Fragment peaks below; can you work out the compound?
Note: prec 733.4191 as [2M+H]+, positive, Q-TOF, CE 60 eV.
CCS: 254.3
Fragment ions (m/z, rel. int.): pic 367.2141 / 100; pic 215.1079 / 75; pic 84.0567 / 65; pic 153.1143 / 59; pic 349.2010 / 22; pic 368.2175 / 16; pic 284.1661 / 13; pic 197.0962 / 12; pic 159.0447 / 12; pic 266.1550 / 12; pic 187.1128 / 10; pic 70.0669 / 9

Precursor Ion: C42H53N8O4+
Formula: C21H26N4O2
Rdbe: 11
Smiles: Cn1cnnc1C1CCCN1C(=O)C1CC12CC(C)(C)Oc1ccccc12
